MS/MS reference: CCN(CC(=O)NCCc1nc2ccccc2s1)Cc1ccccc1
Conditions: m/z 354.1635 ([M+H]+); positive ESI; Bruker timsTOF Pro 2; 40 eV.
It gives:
m/z 91.055 (1000); 148.113 (172); 162.038 (159)
Ion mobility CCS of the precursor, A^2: 186.8
